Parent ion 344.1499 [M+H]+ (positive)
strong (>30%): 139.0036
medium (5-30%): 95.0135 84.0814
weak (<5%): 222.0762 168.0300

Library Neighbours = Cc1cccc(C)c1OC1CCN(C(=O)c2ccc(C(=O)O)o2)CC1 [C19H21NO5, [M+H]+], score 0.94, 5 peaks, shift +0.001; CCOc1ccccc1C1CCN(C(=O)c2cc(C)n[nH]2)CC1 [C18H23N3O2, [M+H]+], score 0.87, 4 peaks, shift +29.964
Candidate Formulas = C15H17F4N5 (+1.8 ppm), C19H21NO5 (+1.9 ppm), C14H22ClF4N3 (-3.5 ppm), C14H30ClNO2S2 (+5.8 ppm); 52 CHNOPSFCl formulas within 10 ppm
Formula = C19H21NO5
Fragments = 222.0762 C11H12NO4+, 168.0300 C7H6NO4+, 139.0036 C6H3O4+, 95.0135 C5H3O2+, 84.0814 C5H10N+
Rdbe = 10
Smiles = c1cc(C(=O)O)oc1C(=O)N1CCC(Oc2cc(C)ccc2C)CC1
Instrument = Bruker timsTOF Pro 2
Collision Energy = 40 eV
Ccs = 188.8
